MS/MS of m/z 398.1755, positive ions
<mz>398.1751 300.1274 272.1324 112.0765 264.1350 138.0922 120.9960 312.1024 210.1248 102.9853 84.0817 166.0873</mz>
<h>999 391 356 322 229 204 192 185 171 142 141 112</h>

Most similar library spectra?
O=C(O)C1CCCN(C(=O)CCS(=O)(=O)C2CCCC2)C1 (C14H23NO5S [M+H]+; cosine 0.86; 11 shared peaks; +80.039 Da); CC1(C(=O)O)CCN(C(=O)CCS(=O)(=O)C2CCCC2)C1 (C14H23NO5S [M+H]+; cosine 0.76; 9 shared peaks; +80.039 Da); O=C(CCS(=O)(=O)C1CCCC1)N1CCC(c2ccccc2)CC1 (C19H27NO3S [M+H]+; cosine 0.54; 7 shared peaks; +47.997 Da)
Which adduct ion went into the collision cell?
[M+H]+
Formula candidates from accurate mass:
C10H27Cl2F2N9O (-0.4 ppm), C19H23N7OS (-0.6 ppm), C15H26ClF2N5O3 (-2.5 ppm), C18H27N3O5S (+2.7 ppm), C15H28ClF4NO4 (+9.9 ppm); 99 CHNOPSFCl formulas within 10 ppm
Q: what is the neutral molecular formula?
C18H27N3O5S
What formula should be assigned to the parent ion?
C18H28N3O5S+
To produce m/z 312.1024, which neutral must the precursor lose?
C5H10O
Inferred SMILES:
Cc1cc(NC(=O)C2CCN(C(=O)CCS(=O)(=O)C3CCCC3)CC2)no1
Identity:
1-[3-(cyclopentanesulfonyl)propanoyl]-N-(5-methyl-1,2-oxazol-3-yl)piperidine-4-carboxamide
Instrument:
Bruker timsTOF Pro 2
Which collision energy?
stepped 20/40/60 eV
CCS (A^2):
188.4
